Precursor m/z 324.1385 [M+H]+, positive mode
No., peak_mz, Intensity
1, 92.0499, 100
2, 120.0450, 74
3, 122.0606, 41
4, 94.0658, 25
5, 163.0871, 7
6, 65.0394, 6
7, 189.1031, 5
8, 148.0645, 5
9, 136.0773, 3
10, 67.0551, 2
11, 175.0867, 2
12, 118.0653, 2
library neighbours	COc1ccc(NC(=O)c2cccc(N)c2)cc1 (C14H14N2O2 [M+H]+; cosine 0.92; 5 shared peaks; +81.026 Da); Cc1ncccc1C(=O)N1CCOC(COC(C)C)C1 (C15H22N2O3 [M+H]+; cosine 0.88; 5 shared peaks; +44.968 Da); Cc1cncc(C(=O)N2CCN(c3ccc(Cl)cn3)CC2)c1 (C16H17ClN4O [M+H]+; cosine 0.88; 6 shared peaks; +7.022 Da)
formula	C15H21N3O3S
rdbe	7
groups	amide; sulfone; tertiary amine; pyridine; piperazine
name	3-[4-(6-methylpyridine-3-carbonyl)piperazin-1-yl]-1lambda6-thiolane-1,1-dione
smiles	Cc1ccc(C(=O)N2CCN(C3CCS(=O)(=O)C3)CC2)cn1
instrument	Bruker timsTOF Pro 2
collision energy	60 eV
ccs	171.3
